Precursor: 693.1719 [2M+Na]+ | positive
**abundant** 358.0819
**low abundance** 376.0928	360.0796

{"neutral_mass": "335.0924", "formula": "C17H18ClNO4", "instrument": "Bruker timsTOF Pro 2", "collision_energy": "stepped 20/40/60 eV", "ccs": "244.1"}
